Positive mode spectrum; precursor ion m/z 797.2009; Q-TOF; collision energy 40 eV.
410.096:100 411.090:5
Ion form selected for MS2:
[2M+Na]+
Anyone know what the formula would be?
C17H12F3N7O
